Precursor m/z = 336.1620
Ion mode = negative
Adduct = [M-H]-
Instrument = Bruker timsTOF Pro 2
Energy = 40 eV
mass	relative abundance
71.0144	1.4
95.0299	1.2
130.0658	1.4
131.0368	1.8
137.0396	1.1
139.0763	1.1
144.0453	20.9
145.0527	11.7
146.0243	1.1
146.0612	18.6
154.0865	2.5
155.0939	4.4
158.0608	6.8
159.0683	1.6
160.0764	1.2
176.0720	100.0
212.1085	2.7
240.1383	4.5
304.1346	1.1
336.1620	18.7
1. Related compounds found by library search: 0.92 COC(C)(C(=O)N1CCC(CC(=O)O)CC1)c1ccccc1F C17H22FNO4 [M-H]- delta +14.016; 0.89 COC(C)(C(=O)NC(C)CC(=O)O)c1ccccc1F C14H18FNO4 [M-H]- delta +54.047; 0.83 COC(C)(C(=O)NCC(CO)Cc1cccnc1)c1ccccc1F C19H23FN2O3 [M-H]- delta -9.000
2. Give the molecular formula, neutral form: C18H24FNO4
3. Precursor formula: C18H23FNO4-
4. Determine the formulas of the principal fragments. 240.1383 C16H18NO-, 176.0720 C10H10NO2-, 158.0608 C10H8NO-, 146.0612 C9H8NO-, 144.0453 C9H6NO-
5. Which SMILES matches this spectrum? C1CN(C(=O)C(C)(OC)c2ccccc2F)CCC1CCC(=O)O
6. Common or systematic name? 3-{1-[2-(2-fluorophenyl)-2-methoxypropanoyl]piperidin-4-yl}propanoic acid
